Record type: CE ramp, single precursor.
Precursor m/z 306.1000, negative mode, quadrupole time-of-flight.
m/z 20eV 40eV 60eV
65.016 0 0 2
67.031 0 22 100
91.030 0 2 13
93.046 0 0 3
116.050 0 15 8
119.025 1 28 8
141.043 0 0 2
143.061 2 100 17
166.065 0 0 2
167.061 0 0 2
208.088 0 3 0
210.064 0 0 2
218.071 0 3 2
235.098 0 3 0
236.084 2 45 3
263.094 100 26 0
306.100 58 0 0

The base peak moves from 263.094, C15H11N4O-, at the lowest energy to 67.031, C3H3N2-, at the highest.
ADDUCT: [M-H]-
FRAGMENTS: 263.094 C15H11N4O-, 143.061 C9H7N2-, 119.025 C6H3N2O-, 91.030 C5H3N2-, 67.031 C3H3N2-
FORMULA: C16H13N5O2
SMILES: NC(=O)c1cccc(NC(=O)c2cccc(-n3cccn3)c2)n1
